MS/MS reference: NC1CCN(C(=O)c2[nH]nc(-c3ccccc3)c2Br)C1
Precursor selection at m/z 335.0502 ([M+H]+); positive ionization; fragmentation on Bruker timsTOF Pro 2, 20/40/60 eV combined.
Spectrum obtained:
70.066:5 104.050:4 113.039:6 114.047:15 115.043:12 142.050:14 192.966:11 193.961:18 248.966:95 289.009:12 289.993:5 335.050:100
